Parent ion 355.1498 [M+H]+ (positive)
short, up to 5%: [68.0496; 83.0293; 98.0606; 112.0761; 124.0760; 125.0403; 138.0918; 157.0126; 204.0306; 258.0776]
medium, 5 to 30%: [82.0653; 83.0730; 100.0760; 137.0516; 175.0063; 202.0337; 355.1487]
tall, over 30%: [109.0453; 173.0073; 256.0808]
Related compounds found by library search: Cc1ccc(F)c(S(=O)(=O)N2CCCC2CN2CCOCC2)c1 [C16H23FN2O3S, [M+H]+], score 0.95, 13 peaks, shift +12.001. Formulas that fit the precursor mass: C11H22F4N2O6 (+3.2 ppm), C17H23FN2O3S (+3.3 ppm), C17H18N6O3 (-4.3 ppm), C11H24FN6O2PS (+6.3 ppm), C12H21F3N6OS (-6.9 ppm); 73 CHNOPSFCl formulas within 10 ppm. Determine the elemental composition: C17H23FN2O3S. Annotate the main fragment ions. 256.0808 C12H15FNO2S+, 202.0337 C8H9FNO2S+, 173.0073 C7H6FO2S+, 109.0453 C7H6F+, 100.0760 C5H10NO+, 83.0730 C5H9N+, 82.0653 C5H8N+. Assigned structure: Cc1cccc(F)c1S(=O)(=O)N1CCCC(N2CCCCC2=O)C1. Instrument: Bruker timsTOF Pro 2. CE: 40 eV. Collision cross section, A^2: 177.2.
